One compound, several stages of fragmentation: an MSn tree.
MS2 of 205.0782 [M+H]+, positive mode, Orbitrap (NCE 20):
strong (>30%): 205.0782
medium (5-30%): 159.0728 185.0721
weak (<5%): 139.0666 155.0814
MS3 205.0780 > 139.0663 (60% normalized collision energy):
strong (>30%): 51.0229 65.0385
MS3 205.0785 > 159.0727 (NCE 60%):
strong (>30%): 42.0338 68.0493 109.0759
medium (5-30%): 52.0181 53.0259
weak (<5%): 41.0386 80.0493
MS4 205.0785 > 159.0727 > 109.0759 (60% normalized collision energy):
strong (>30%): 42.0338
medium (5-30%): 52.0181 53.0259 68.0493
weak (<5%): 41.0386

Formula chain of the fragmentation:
C8H11F2N2O2+ -(CH3FO2)-> C7H8FN2+
C8H11F2N2O2+ -(CH2O2)-> C7H9F2N2+ -(CF2)-> C6H9N2+
Formula: C8H10F2N2O2
Smiles: Cc1nn(C(F)F)c(C)c1CC(=O)O
Name: 2-[1-(difluoromethyl)-3,5-dimethyl-1H-pyrazol-4-yl]acetic acid
